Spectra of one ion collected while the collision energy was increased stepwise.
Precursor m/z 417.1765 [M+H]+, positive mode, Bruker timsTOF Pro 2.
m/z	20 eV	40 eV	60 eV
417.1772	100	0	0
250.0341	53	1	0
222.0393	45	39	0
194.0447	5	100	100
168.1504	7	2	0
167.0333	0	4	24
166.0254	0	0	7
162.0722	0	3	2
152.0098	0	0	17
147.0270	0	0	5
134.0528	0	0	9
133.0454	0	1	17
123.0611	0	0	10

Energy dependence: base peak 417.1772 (C21H26FN4O2S+) at low CE -> 194.0447 (C10H9FNS+) at high CE.
Which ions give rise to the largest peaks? 250.0341 C12H9FNO2S+; 222.0393 C11H9FNOS+; 194.0447 C10H9FNS+. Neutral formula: C21H25FN4O2S. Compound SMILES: CCc1c(NC(=O)Cn2c(-c3ccc(F)cc3)c(C)sc2=O)cnn1CC(C)C.
